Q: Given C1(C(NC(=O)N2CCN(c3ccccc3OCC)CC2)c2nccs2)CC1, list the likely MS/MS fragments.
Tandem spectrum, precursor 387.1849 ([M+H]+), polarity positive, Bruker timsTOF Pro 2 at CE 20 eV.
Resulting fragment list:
s 30-100%: m/z 207.150
m 5-30%: m/z 138.038 / 181.044 / 387.186
